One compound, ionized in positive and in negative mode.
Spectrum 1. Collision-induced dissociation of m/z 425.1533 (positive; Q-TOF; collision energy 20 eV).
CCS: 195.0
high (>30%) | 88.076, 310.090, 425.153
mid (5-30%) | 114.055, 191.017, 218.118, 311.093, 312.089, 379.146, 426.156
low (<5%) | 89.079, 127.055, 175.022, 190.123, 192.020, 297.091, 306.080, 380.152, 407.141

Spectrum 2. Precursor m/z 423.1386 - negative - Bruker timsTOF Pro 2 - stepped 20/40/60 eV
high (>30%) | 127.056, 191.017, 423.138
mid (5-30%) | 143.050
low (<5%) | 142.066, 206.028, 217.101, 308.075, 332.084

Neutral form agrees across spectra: 424.1460 from 425.1533 as [M+H]+, 424.1459 from 423.1386 as [M-H]-.
{"formula": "C23H24N2O4S", "fragments": "from the [M-H]- precursor, 308.075 C18H14NO2S-; 206.028 C10H8NO2S-; 191.017 C10H7O2S-; 143.050 C10H7O-; 127.056 C10H7-", "smiles": "O=C(C(Cc1ccccc1)NS(=O)(=O)c1ccc2ccccc2c1)N1CCOCC1"}
